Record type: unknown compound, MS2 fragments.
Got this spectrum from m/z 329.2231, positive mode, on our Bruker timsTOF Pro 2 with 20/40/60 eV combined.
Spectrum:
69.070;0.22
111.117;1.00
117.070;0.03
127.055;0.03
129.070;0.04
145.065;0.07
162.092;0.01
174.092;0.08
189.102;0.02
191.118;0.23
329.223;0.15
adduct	[M+H]+
precursor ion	C20H29N2O2+
formula	C20H28N2O2
smiles	C1CCCC(C)(C(=O)N2CC(C(N)=O)C(c3ccccc3)C2)CC1
